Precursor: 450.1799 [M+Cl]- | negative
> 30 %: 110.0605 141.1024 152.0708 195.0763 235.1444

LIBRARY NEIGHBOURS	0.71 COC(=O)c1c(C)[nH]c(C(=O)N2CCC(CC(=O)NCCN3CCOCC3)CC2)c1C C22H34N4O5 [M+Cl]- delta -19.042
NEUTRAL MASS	415.2107
FORMULA	C22H29N3O5
FRAGMENTS	235.1444 C13H19N2O2-, 110.0605 C6H8NO-
SMILES	COC(=O)c1c(C)[nH]c(C(=O)N2CCC(CC(=O)NCc3ccc(C)o3)CC2)c1C
INSTRUMENT	Orbitrap ID-X
COLLISION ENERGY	NCE 60
